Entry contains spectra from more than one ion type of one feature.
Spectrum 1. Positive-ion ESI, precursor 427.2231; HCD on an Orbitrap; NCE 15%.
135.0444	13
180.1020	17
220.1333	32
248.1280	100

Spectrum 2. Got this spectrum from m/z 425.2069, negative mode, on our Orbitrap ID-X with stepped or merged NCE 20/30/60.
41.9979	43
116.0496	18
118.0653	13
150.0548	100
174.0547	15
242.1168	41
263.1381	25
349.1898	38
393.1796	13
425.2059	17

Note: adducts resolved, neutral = 426.2158 from 427.2231 as [M+H]+; 426.2142 from 425.2069 as [M-H]-.
1. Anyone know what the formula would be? C24H30N2O5
2. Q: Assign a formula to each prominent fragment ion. from the [M-H]- precursor, 263.1381 C14H19N2O3-, 242.1168 C15H16NO2-, 150.0548 C8H8NO2-, 116.0496 C8H6N-, 41.9979 CNO-
3. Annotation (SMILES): COC(=O)C(Cc1ccccc1)NC(=O)C(CC(C)C)NC(=O)c1ccc(OC)cc1
